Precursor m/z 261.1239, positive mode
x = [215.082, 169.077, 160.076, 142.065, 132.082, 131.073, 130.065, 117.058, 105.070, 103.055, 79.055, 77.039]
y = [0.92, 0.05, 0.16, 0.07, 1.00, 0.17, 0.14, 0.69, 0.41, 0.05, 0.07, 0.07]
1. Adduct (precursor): [M+H]+
2. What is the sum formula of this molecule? C14H16N2O3
3. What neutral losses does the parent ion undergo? C2H6O (ethanol) to 215.082
4. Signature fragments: 77.039 = phenyl
5. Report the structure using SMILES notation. Oc1cn(-c2ccc(C)cc2C)nc1C(=O)OCC
6. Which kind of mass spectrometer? Bruker timsTOF Pro 2
7. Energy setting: 40 eV
8. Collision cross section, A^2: 160.7
